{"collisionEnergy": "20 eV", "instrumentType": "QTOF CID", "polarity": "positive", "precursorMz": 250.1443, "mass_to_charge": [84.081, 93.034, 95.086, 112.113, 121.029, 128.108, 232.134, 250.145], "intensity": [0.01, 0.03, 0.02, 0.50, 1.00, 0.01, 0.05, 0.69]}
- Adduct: [M+H]+
- MONOISOTOPIC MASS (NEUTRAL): 249.1365
- Which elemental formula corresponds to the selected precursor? C14H20NO3+
- Best-fit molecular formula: C14H19NO3
- IHD? 6
- Which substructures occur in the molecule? amide; phenol; alcohol; benzene ring; piperidine
- Suggested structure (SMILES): CC1CCCN(C(=O)c2cccc(O)c2)C1CO
